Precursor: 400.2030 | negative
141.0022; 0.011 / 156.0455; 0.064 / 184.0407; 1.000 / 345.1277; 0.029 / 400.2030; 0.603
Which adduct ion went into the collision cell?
[M-H]-
Possible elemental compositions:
C25H27N3O2 (-0.1 ppm), C17H31N5O4S (+1.5 ppm), C18H32N3O5P (+5.8 ppm), C17H28FN5O5 (+7.1 ppm); 74 CHNOPSFCl formulas within 10 ppm
Q: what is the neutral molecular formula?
C25H27N3O2
Determine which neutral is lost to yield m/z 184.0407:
C14H20N2
Enter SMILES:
O=C(Cc1cc2ccccc2[nH]c1=O)N1CCC2(CCN(Cc3ccccc3)C2)C1
Which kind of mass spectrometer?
Bruker timsTOF Pro 2
Collision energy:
stepped 20/40/60 eV
CCS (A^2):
195.7
